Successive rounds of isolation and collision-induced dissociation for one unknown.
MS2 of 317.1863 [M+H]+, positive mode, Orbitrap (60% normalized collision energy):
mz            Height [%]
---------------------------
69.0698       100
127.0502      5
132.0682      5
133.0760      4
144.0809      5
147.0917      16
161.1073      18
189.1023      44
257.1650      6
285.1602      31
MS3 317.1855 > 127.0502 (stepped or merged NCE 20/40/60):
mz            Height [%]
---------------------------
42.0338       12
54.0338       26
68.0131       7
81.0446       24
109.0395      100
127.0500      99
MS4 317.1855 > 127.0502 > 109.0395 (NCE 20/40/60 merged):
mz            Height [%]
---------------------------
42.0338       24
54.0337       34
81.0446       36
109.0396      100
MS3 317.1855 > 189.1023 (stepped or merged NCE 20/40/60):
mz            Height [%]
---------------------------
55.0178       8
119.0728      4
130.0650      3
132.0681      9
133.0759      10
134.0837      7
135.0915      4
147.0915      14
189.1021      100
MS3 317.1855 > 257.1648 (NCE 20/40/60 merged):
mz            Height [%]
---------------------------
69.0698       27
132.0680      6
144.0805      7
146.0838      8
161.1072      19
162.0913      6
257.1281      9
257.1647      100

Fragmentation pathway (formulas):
C18H25N2O3+ -(C7H12O2)-> C11H13N2O+
C18H25N2O3+ -(C2H4O2)-> C16H21N2O+
Question: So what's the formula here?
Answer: C18H24N2O3
Question: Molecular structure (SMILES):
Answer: COCCN1C(=O)CCc2cc(NC(=O)C3CCCC3)ccc21
Question: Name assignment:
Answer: N-[1-(2-METHOXYETHYL)-2-OXO-1,2,3,4-TETRAHYDROQUINOLIN-6-YL]CYCLOPENTANECARBOXAMIDE
